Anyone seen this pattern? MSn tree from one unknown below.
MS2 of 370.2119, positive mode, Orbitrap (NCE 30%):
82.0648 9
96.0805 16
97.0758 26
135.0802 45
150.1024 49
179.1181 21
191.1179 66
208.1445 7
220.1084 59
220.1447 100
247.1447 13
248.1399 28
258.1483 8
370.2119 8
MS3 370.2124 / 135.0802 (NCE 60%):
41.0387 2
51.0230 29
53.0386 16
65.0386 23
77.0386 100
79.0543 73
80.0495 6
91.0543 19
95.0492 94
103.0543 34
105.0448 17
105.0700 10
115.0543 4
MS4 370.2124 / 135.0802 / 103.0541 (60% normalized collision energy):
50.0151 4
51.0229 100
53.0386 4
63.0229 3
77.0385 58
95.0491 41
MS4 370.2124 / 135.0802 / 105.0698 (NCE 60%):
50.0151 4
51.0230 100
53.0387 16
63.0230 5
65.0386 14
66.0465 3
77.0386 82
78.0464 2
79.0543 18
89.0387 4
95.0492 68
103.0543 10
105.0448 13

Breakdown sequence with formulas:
C21H28N3O3+, minus C12H17N3O2 gives C9H11O+, minus CH4O gives C8H7+
C21H28N3O3+, minus C12H17N3O2 gives C9H11O+, minus CH2O gives C8H9+
Adduct: [M+H]+
Formula: C21H27N3O3
Smiles: Cc1ccc(C)c(OCC(=O)N2CCC3CCC32c2nnc(C(C)C)o2)c1
